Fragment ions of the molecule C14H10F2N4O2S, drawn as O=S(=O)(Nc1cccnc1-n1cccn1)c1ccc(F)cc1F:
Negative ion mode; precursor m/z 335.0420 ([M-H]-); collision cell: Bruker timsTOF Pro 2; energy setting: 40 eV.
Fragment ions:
- over 30%: 157.0518 [C8H5N4-] / 113.0202 [C6H3F2-] / 159.0675 [C8H7N4-] / 132.0564
- 5 to 30%: 335.0407 [C14H9F2N4O2S-] / 93.0143 [C6H2F-] / 224.0627 / 200.0628 / 315.0352 [C14H8FN4O2S-] / 203.0425 / 223.0662 / 231.0676 / 176.9822 [C6H3F2O2S-] / 183.0361 / 129.0150 / 251.0736 / 267.0039 / 131.0487 / 222.0605 / 210.0467
Ion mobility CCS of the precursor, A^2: 167.0
